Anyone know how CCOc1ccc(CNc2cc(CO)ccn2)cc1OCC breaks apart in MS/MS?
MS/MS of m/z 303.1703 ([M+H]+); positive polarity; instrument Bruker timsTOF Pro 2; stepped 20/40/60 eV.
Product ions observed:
[77.038, 10]
[105.034, 6]
[108.045, 3]
[123.044, 100]
[137.071, 33]
[151.076, 28]
[179.107, 51]
[257.128, 3]
[303.171, 11]
